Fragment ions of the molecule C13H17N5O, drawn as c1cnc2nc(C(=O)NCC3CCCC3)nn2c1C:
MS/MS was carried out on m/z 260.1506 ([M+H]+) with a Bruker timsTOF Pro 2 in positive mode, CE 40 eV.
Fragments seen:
93.0454/0.113, 106.0405/0.032, 135.0675/0.175, 160.0626/0.086, 161.0463/1.000, 178.0728/0.070, 179.0573/0.040
